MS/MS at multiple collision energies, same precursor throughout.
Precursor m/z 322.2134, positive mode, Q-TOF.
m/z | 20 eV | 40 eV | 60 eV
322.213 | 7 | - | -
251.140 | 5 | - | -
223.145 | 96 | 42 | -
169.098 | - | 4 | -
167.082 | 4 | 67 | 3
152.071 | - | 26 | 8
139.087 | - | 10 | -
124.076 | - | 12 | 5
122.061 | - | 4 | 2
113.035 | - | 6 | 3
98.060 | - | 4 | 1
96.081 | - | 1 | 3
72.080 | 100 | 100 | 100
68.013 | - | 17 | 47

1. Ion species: [M+H]+
2. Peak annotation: 223.145 C12H19N2O2+; 167.082 C8H11N2O2+; 152.071 C8H10NO2+; 139.087 C7H11N2O+; 124.076 C7H10NO+; 72.080 C4H10N+; 68.013 C3H2NO+
3. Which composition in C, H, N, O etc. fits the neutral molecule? C17H27N3O3
4. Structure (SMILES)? CCC(C)c1cc(C(=O)NC(C(=O)N2CCCC2)C(C)C)on1
